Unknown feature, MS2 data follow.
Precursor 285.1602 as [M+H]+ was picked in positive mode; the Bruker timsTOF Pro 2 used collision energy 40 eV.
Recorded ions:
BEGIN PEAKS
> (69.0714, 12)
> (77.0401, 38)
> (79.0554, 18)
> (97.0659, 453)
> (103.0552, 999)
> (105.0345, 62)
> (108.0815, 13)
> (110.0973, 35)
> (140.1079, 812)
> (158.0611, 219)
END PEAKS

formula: C17H20N2O2
smiles: c1ccc(-c2cnc(CN3CCC4(CCOC4)C3)o2)cc1
name: 7-[(5-phenyl-1,3-oxazol-2-yl)methyl]-2-oxa-7-azaspiro[4.4]nonane
